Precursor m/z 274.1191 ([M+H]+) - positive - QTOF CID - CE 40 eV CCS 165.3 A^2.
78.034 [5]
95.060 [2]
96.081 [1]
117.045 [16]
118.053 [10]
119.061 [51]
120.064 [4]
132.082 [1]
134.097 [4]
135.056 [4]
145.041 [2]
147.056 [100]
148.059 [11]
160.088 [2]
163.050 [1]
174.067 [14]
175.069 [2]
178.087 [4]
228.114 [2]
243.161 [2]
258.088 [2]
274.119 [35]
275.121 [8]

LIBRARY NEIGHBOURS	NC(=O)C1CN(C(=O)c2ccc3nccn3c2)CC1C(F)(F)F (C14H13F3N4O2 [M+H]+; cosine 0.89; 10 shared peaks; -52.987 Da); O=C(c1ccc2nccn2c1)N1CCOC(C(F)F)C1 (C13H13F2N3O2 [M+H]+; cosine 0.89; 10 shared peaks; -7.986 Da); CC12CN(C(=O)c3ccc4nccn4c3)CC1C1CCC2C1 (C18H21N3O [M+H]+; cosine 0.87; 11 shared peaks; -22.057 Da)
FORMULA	C14H15N3O3
FRAGMENTS	147.056 C8H7N2O+, 119.061 C7H7N2+, 117.045 C7H5N2+
SMILES	CC1(C(=O)O)CCN(C(=O)c2ccc3nccn3c2)C1
